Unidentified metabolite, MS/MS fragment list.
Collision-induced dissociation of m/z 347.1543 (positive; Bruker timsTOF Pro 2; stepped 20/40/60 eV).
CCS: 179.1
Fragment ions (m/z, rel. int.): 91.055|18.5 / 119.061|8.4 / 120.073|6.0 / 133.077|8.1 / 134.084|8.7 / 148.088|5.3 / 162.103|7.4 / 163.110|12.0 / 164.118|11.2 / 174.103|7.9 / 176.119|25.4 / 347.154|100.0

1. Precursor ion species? [M+H]+
2. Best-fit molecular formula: C17H22N4O2S
3. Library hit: N,N-dimethyl-6-[1-(2-methylbenzenesulfonyl)pyrrolidin-2-yl]pyridazin-3-amine
4. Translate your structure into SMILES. Cc1ccccc1S(=O)(=O)N1CCCC1c1ccc(N(C)C)nn1
